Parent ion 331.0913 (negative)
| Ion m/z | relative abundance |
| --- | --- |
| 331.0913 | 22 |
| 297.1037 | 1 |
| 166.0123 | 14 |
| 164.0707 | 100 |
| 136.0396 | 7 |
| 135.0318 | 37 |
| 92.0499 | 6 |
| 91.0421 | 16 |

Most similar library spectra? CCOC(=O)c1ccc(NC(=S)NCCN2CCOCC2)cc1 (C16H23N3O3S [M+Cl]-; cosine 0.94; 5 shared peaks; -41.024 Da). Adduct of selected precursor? [M-H]-. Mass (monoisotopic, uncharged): 332.0995. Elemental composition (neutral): C17H17FN2O2S. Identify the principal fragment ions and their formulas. 166.0123 C8H5FNS-, 164.0707 C9H10NO2-, 136.0396 C7H6NO2-, 135.0318 C7H5NO2-, 91.0421 C6H5N-. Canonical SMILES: CCOC(=O)c1ccc(NC(=S)NCc2ccc(F)cc2)cc1. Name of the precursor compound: ethyl 4-({[(4-fluorobenzyl)amino]carbothioyl}amino)benzoate. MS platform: Orbitrap ID-X. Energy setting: stepped or merged NCE 15/20/60.
